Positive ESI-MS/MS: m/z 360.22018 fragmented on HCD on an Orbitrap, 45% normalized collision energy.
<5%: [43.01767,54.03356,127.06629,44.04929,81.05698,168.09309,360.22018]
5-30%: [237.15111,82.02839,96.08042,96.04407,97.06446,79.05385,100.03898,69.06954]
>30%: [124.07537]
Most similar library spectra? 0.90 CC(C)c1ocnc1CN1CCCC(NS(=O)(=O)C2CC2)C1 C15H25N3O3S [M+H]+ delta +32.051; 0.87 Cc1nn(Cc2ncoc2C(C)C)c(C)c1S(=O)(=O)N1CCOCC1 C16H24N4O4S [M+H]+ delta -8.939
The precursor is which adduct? [M+H]+
Formulas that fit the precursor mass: C18H33NO4S (-0.4 ppm), C19H26FN5O (+2.1 ppm), C17H31FN3O2P (-2.5 ppm), C19H34FNS2 (+3.4 ppm); 14 CHNOPSFCl formulas within 5 ppm
What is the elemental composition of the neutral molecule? C19H26FN5O
Elemental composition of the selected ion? C19H27FN5O+
Functional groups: tertiary amine; pyrrolidine; pyrimidine; aryl fluoride
Resolved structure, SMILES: CC(C)c1ocnc1CN1CC2CN(c3ncnc(CC)c3F)CC2C1
